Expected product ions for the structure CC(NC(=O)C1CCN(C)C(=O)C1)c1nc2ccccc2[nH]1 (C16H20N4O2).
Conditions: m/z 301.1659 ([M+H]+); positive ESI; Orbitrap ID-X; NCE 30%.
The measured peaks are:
intense: m/z 140.0705 [C7H10NO2+] / 145.0759 [C9H9N2+] / 157.0970 [C7H13N2O2+]
moderate: m/z 139.0865 [C7H11N2O+] / 162.1025 [C9H12N3+] / 301.1659 [C16H21N4O2+]
faint: m/z 112.0756 [C6H10NO+] / 183.1130 [C9H15N2O2+]
